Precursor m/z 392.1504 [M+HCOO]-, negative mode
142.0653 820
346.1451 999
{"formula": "C22H21NO3", "fragments": "346.1451 C22H20NO3-", "name": "4-(4-ethoxyphenyl)-N-(1-naphthyl)-4-oxobutanamide", "smiles": "CCOc1ccc(C(=O)CCC(=O)Nc2cccc3ccccc23)cc1", "instrument": "Orbitrap ID-X", "collision_energy": "stepped or merged NCE 15/20/60"}
